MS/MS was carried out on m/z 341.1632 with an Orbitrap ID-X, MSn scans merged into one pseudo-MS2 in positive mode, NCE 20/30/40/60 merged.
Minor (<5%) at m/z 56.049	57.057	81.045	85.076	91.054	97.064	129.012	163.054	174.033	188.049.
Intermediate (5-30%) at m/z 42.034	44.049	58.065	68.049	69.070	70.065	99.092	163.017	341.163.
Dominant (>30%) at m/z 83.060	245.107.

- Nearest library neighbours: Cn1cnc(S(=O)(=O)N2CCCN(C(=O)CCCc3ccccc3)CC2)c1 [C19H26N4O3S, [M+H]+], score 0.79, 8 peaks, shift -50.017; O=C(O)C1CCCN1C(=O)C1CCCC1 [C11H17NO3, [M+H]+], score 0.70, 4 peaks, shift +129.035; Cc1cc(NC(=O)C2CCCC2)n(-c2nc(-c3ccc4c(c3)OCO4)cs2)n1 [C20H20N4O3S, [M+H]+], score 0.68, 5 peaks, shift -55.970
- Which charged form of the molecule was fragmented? [M+H]+
- Candidate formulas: C10H25ClN8OS (-0.4 ppm), C14H28O7S (+1.0 ppm), C15H24N4O3S (-2.9 ppm), C23H20N2O (-4.8 ppm); 23 CHNOPSFCl formulas within 5 ppm
- Molecular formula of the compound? C15H24N4O3S
- Top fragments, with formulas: 245.107 C9H17N4O2S+, 99.092 C5H11N2+, 83.060 C4H7N2+, 70.065 C4H8N+, 69.070 C5H9+
- Which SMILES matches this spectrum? Cn1cnc(S(=O)(=O)N2CCCN(C(=O)C3CCCC3)CC2)c1
